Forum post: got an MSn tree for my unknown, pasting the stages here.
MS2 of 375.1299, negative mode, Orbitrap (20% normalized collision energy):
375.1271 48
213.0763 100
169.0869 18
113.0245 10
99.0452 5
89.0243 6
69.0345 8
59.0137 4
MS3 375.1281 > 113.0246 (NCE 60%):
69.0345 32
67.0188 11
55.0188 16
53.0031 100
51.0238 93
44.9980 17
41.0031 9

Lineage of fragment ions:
C16H23O10- -(C11H18O7)-> C5H5O3-
Adduct: [M-H]-
Formula: C16H24O10
Np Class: Terpenoids; Monoterpenoids
Smiles: O(C1OC(CO)C(O)C(O)C1O)C1OC=C(C(=O)O)C2CC(O)C(C)C12
Name: Loganic acid
Reported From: Strychnos lucida, Strychnos nux-vomica, Strychnos axillaris, Cistanche tubulosa and 61 more
